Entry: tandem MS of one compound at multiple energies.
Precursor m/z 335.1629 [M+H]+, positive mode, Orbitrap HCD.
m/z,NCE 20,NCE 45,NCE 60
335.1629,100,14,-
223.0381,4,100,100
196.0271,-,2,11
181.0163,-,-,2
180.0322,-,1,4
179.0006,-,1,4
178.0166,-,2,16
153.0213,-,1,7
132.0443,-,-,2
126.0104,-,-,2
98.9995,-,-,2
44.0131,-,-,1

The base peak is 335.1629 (C17H24ClN4O+) when the collision energy is low and 223.0381 (C9H8ClN4O+) when it is high.
fragments: 223.0381 C9H8ClN4O+; 178.0166 C8H5ClN3+
formula: C17H23ClN4O
smiles: CC(C)(C)CC(C)(C)NC(=O)c1cc(-n2cnnc2)ccc1Cl
